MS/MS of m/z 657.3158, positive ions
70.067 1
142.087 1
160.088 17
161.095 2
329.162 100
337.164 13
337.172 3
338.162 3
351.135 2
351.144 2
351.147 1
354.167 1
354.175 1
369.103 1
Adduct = [2M+H]+
Formula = C17H20N4O3
Groups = amide; methoxy; carbamate; benzene ring; pyrazole
Smiles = COC(=O)NC1(C(=O)Nc2ccc(-c3cc[nH]n3)cc2)CCCC1
Name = methyl N-(1-{[4-(1H-pyrazol-3-yl)phenyl]carbamoyl}cyclopentyl)carbamate
Instrument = Bruker timsTOF Pro 2
Collision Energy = 20 eV
Ccs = 258.4
